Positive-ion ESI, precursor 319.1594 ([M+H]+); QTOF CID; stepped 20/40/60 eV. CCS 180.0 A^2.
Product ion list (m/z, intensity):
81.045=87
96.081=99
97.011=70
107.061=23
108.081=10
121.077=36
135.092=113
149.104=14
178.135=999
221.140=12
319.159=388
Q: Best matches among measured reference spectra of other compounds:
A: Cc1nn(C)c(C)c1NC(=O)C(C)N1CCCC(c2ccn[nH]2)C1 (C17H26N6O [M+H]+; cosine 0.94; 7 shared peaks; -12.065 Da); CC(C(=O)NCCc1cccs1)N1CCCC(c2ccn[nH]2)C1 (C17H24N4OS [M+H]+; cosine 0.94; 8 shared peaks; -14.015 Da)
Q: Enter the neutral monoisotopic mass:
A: 318.1514
Q: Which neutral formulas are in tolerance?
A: C16H22N4OS (+2.2 ppm), C15H24ClFN2O2 (+3.4 ppm), C15H27ClN2OS (-3.6 ppm); 34 CHNOPSFCl formulas within 10 ppm
Q: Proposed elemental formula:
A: C16H22N4OS
Q: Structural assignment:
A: c1csc(CNC(=O)C(C)N2CCCC(c3ccn[nH]3)C2)c1
